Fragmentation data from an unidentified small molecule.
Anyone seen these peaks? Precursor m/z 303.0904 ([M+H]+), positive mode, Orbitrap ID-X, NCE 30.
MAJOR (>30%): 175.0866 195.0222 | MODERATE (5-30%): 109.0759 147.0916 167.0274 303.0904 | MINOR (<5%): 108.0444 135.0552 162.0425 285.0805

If [M+H]+ is correct, the neutral compound is 303.0904 - 1.0073 = 302.0831 Da.
Formula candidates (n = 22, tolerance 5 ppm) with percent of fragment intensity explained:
C13H16ClFN2O3 -0.7 ppm, 89%
C9H15ClN8S +0.8 ppm, 60%
C11H12F2N4O4 +1.5 ppm, 51%
C14H14N4O2S -2.1 ppm, 100%
C16H15ClN2O2 +3.0 ppm, 51%
C14H14N4O2S explains the most fragment signal, so it is taken as the formula (-2.1 ppm, 10 rings plus double bonds).
With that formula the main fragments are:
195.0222 C8H7N2O2S+, loss of C6H8N2
175.0866 C10H11N2O+, loss of C4H4N2OS
167.0274 C7H7N2OS+, loss of C7H8N2O
147.0916 C9H11N2+, loss of C5H4N2O2S
135.0552 C7H7N2O+, loss of C7H8N2OS
109.0759 C6H9N2+, loss of C8H6N2O2S
Assigned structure Cc1ccnc(NC(=O)CC2CSc3nccc(=O)n32)c1; molecular formula C14H14N4O2S.
